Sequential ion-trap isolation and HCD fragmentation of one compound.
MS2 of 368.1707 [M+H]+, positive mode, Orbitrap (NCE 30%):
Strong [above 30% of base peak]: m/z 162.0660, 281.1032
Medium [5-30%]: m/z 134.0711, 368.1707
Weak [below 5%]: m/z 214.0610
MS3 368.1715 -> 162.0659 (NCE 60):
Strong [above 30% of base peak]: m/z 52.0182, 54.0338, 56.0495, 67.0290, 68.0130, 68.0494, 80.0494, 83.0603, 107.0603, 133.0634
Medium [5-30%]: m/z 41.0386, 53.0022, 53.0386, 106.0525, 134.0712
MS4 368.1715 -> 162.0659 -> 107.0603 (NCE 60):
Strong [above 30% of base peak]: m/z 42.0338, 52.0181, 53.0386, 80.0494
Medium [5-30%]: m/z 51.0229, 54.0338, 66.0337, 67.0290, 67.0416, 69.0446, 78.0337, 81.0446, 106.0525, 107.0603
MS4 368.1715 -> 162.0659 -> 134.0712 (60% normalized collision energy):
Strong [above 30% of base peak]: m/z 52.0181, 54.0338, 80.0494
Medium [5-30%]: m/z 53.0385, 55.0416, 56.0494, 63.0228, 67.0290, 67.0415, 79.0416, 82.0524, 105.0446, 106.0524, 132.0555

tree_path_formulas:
C19H22N5O3+ -(C11H14N2O2)-> C8H8N3O+ -(C2HNO)-> C6H7N2+
C19H22N5O3+ -(C11H14N2O2)-> C8H8N3O+ -(CO)-> C7H8N3+
- What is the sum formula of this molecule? C19H21N5O3
- Identity: 4-amino-2-cyclopropyl-N-[3-(morpholine-4-carbonyl)phenyl]pyrimidine-5-carboxamide
- Output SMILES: Nc1nc(C2CC2)ncc1C(=O)Nc1cccc(C(=O)N2CCOCC2)c1
